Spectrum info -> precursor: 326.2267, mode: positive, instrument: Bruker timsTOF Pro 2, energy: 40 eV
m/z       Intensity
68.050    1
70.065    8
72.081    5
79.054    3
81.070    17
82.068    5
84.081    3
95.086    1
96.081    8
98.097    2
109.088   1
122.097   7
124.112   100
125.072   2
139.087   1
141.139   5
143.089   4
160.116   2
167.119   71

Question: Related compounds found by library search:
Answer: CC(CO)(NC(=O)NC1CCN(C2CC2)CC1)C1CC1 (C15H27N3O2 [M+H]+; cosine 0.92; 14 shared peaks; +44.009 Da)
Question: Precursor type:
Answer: [M+H]+
Question: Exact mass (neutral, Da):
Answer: 325.2188
Question: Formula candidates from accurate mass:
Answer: C17H31N3OS (+2.0 ppm), C15H33FNO3P (+3.7 ppm), C18H32NO2P (+7.2 ppm); 14 CHNOPSFCl formulas within 10 ppm
Question: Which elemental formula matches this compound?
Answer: C17H31N3OS
Question: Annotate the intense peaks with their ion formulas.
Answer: 167.119 C9H15N2O+; 141.139 C8H17N2+; 124.112 C8H14N+; 122.097 C8H12N+; 96.081 C6H10N+; 81.070 C6H9+; 72.081 C4H10N+; 70.065 C4H8N+
Question: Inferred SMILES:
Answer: C(=O)(NC1CCN(C2CC2)CC1)NC1CCCC(SCC)C1
Question: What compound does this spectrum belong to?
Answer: 1-(1-cyclopropylpiperidin-4-yl)-3-[3-(ethylsulfanyl)cyclohexyl]urea
